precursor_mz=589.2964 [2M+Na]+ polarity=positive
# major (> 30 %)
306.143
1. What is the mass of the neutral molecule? 283.1532
2. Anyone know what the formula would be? C13H21N3O4
3. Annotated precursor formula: C26H42N6NaO8+
4. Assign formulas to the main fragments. 306.143 C13H21N3NaO4+
5. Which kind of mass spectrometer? Bruker timsTOF Pro 2
6. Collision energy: 40 eV
7. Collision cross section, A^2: 235.2
